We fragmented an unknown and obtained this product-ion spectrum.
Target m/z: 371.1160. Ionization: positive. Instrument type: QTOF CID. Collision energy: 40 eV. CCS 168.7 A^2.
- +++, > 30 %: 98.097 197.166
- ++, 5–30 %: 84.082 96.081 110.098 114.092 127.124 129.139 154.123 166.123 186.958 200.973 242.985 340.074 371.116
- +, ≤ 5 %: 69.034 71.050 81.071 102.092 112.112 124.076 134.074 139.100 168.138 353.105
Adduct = [M+Na]+
Formula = C16H20N4O3S
Smiles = n1(CC2CCN(C(=O)Nc3cc(C(=O)OC)cs3)CC2)cccn1
